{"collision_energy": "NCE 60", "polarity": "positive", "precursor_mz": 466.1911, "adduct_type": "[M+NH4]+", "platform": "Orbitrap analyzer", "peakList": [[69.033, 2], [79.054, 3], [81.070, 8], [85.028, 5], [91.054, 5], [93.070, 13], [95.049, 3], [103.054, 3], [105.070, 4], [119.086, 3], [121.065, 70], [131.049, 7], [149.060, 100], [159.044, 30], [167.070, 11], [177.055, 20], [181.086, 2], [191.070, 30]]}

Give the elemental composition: C19H28O12. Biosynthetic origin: Terpenoids; Monoterpenoids. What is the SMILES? CC(=O)OC1(C)CC(O)C2C(C(=O)OC)=COC(OC3OC(CO)C(O)C(O)C3O)C21.
